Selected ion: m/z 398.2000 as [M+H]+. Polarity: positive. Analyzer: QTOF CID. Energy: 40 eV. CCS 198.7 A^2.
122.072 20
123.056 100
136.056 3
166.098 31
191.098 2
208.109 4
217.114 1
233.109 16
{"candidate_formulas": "C18H25F2N5O3 (+0.4 ppm), C21H24FN5O2 (+3.3 ppm), C16H25ClFN9 (+5.5 ppm), C20H32ClN3OS (-6.9 ppm), C16H27N7O3S (+7.8 ppm); 68 CHNOPSFCl formulas within 10 ppm", "formula": "C21H24FN5O2", "fragments": "233.109 C13H14FN2O+; 208.109 C10H14N3O2+", "name": "4-(1,5-dimethyl-1H-pyrazole-3-carbonyl)-3-[1-(2-fluorophenyl)-3,5-dimethyl-1H-pyrazol-4-yl]morpholine", "smiles": "Cc1nn(-c2ccccc2F)c(C)c1C1COCCN1C(=O)c1cc(C)n(C)n1"}
